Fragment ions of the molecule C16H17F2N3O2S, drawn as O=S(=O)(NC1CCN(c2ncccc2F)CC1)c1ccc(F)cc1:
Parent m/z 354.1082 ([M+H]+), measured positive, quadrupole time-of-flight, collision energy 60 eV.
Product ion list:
• 76.0186 ... 4
• 78.0343 ... 3
• 96.0250 ... 34
• 98.0405 ... 3
• 105.0455 ... 5
• 123.0360 ... 4
• 125.0516 ... 100
• 131.0613 ... 5
• 137.0520 ... 5
• 150.0611 ... 3
• 151.0674 ... 30
• 163.0677 ... 3
CCS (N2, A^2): 171.3
